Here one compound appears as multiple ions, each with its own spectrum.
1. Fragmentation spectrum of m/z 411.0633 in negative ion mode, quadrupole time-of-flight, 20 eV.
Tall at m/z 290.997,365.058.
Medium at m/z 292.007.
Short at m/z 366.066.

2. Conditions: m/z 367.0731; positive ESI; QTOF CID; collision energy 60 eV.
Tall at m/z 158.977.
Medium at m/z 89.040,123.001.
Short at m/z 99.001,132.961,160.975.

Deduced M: 366.0651 from 411.0633 as [M+HCOO]-; 366.0658 from 367.0731 as [M+H]+.
FORMULA: C16H16Cl2N4O2
FRAGMENTS: from the [M+H]+ precursor, 158.977 C7H5Cl2+, 123.001 C7H4Cl+, 89.040 C7H5+
SMILES: Cc1noc2ncnc(N(CCCO)Cc3ccc(Cl)c(Cl)c3)c12
